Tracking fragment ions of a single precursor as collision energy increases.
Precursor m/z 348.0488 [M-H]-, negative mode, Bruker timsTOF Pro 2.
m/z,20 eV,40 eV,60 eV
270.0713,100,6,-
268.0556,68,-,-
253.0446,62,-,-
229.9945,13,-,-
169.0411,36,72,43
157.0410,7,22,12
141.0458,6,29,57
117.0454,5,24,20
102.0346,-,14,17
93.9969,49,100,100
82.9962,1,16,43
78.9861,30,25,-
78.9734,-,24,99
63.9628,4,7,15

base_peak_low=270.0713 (C14H12N3OS-); base_peak_high=93.9969 (CH4NO2S-)
{"fragments": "270.0713 C14H12N3OS-; 268.0556 C14H10N3OS-; 253.0446 C14H9N2OS-; 229.9945 C8H8NO3S2-; 169.0411 C10H5N2O-; 157.0410 C9H5N2O-; 141.0458 C9H5N2-; 117.0454 C7H5N2-", "formula": "C15H15N3O3S2", "smiles": "CS(=O)(=O)N(CC(=O)NCc1cccs1)c1cccc(C#N)c1"}
